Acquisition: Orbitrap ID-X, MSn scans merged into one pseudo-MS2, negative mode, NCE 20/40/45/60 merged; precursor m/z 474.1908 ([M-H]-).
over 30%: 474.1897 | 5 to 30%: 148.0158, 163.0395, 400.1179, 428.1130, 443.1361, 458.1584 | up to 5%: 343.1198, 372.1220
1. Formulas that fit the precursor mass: C20H32F2N5O2PS (-0.3 ppm), C18H30ClF4N5O3 (+1.6 ppm), C28H29NO6 (-3.0 ppm), C16H27ClF5N9 (-3.6 ppm), C19H37ClF2N3O2PS (-4.2 ppm); 100 CHNOPSFCl formulas within 5 ppm
2. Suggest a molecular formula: C28H29NO6
3. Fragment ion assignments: 458.1584 C27H24NO6-, 443.1361 C26H21NO6-
4. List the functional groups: amide, methoxy, benzene ring
5. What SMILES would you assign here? COc1cc(C=Cc2ccc(NC(=O)C=Cc3cc(OC)c(OC)c(OC)c3)cc2)cc(OC)c1
6. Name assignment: STAT3-IN-1
